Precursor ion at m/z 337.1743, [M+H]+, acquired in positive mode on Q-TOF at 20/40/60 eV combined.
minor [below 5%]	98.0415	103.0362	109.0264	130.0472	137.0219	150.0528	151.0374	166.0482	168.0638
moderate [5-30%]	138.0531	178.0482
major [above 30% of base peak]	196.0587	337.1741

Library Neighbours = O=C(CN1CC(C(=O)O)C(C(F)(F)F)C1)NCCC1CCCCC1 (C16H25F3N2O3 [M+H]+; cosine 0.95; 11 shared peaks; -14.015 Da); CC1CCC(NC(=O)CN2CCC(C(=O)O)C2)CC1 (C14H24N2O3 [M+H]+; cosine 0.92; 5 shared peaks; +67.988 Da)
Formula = C15H23F3N2O3
Fragments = 196.0587 C7H9F3NO2+; 178.0482 C7H7F3NO+; 138.0531 C5H7F3N+; 137.0219 C5H4F3O+
Smiles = O=C(CN1CC(C(=O)O)C(C(F)(F)F)C1)NCC1CCCCC1
